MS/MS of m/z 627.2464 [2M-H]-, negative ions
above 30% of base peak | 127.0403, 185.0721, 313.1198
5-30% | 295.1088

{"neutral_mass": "314.1267", "formula": "C17H18N2O4", "fragments": "313.1198 C17H17N2O4-; 295.1088 C17H15N2O3-; 185.0721 C11H9N2O-; 127.0403 C6H7O3-", "groups": "carboxylic acid, amide, benzene ring, pyridine", "smiles": "CC(C)(CC(=O)Nc1cccc(Oc2ccncc2)c1)C(=O)O", "name": "2,2-dimethyl-3-{[3-(pyridin-4-yloxy)phenyl]carbamoyl}propanoic acid", "instrument": "Bruker timsTOF Pro 2", "collision_energy": "40 eV", "ccs": "248.1"}
